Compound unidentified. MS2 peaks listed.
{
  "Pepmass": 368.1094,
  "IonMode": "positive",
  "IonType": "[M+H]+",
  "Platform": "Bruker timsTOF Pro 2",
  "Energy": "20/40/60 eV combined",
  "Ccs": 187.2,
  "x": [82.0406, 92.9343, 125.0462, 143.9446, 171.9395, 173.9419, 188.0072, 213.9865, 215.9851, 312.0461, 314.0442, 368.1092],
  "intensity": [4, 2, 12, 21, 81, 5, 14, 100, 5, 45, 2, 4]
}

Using [M+H]+, the arithmetic 368.1094 - 1.0073 gives 367.1021 Da for M.
Elemental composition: C15H22BrN5O, +3.7 ppm, RDBE 7.
Breaking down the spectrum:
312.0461 C11H15BrN5O+, loss of butene (C4H8)
213.9865 C8H9BrNO+, loss of C7H14N4
188.0072 C7H11BrN+, loss of C8H12N4O
171.9395 C5H3BrNO+, loss of C10H20N4
143.9446 C4H3BrN+, loss of C11H20N4O
125.0462 C4H5N4O+, loss of C11H18BrN
82.0406 C3H4N3+, loss of C12H19BrN2O
Suggested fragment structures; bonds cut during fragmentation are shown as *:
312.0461 *n1ncnc1CNC(=O)c1cc(Br)cn1C(C)C
213.9865 *C(=O)c1cc(Br)cn1C(C)C
188.0072 *c1cc(Br)cn1C(C)C
171.9395 *C(=O)c1cc(Br)cn1*
Confirmed: CC(C)n1cc(Br)cc1C(=O)NCc1ncnn1C(C)(C)C (C15H22BrN5O).
